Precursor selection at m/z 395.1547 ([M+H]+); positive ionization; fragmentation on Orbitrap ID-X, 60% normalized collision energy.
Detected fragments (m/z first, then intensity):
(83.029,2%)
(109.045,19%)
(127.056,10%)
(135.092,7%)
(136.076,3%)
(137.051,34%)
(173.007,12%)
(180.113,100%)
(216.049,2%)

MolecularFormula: C18H23FN4O3S
SMILES: Cc1cc(S(=O)(=O)NCCOc2cc(N3CCCCC3)ncn2)ccc1F
